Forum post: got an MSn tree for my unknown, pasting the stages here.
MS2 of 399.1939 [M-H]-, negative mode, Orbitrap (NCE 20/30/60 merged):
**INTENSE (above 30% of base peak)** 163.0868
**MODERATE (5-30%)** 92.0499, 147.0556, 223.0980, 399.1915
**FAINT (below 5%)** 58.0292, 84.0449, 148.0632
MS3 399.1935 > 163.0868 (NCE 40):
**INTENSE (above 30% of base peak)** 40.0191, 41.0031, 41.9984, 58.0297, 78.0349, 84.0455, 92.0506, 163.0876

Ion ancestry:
C23H23N6O- -(C14H12N4)-> C9H11N2O-
{"formula": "C23H24N6O", "smiles": "Cc1ccc(-c2nc3cnccn3c2NCCC(=O)NC(C)c2ccccn2)cc1"}
